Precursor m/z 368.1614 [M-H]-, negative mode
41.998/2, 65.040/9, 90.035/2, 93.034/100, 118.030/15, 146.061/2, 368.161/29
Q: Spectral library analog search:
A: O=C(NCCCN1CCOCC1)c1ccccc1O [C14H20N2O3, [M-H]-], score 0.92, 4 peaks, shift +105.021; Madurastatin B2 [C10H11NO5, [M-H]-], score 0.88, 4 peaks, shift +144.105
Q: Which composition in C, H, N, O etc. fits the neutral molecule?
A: C20H23N3O4
Q: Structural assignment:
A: N#CC1(CCCN2C(=O)NC3(CCOc4ccccc43)C2=O)CCOCC1
Q: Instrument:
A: Orbitrap ID-X, MSn scans merged into one pseudo-MS2
Q: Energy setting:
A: merged NCE 20/40/45/60
